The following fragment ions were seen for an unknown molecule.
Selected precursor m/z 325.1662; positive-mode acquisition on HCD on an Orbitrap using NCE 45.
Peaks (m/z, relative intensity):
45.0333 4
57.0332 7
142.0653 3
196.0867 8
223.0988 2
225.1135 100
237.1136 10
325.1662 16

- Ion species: [M+H]+
- Elemental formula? C18H20N4O2
- Canonical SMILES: O1CCOC(CN(C)c2cc(-c3ccccc3)nc3ccnn23)C1
